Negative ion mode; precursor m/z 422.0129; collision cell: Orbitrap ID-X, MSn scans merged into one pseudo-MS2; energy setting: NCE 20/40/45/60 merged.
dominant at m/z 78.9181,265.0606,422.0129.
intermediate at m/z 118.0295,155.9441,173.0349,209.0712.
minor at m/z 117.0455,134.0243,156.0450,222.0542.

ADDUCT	[M-H]-
FORMULA	C20H14BrN3O3
SMILES	Cc1cc(NC(=O)c2cncc(Br)c2)cc(-c2nc3ccccc3o2)c1O
